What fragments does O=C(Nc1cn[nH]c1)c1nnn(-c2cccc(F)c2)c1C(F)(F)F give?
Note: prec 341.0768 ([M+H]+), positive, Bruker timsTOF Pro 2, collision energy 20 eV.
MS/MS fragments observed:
82.0405:4 84.0565:2[C3H6N3+] 94.0404:5[C4H4N3+] 110.0353:15[C4H4N3O+] 135.0486:6 184.0373:6 204.0430:4 216.0811:3 217.0398:2 225.0571:2 230.0232:18 232.0478:7[C9H6F4N3+] 253.0524:15 269.0335:4 273.0590:7 285.0756:4 293.0656:4 296.0448:7 313.0704:2 341.0776:100[C13H9F4N6O+]
